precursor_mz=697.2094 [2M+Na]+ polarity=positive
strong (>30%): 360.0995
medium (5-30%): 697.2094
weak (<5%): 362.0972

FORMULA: C15H19N3O4S
INSTRUMENT: Bruker timsTOF Pro 2
COLLISION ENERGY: 20 eV
CCS: 254.1
